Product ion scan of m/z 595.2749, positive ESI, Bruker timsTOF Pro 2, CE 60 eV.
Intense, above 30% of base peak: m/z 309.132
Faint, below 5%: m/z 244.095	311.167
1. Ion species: [2M+Na]+
2. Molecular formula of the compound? C15H18N4O2
3. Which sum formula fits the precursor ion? C30H36N8NaO4+
4. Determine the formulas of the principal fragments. 309.132 C15H18N4NaO2+
